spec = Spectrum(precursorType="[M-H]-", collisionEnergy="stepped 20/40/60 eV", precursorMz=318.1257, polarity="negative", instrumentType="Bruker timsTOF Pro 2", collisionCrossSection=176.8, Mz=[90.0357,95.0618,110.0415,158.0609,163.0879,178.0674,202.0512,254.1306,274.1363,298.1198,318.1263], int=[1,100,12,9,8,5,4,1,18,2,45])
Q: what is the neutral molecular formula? C16H18FN3O3. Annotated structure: Cc1cc(C)n(C(C)CC(=O)Nc2cc(C(=O)O)ccc2F)n1. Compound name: 3-[3-(3,5-dimethyl-1H-pyrazol-1-yl)butanamido]-4-fluorobenzoic acid.
